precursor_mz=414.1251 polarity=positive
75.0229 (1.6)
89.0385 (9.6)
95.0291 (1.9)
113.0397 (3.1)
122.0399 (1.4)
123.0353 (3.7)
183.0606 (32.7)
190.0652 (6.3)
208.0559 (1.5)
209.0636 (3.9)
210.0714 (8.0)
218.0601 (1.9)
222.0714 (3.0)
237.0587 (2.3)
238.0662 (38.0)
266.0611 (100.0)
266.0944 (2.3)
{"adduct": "[M+H]+", "neutral_mass": "413.1176", "formula": "C24H16FN3O3", "fragments": "238.0662 C15H9FNO+; 210.0714 C14H9FN+; 89.0385 C7H5+", "smiles": "COc1ccccc1-c1noc(-c2cn(-c3cccc(F)c3)c(=O)c3ccccc23)n1", "instrument": "Orbitrap ID-X, MSn scans merged into one pseudo-MS2", "collision_energy": "NCE 20/30/40/60 merged"}
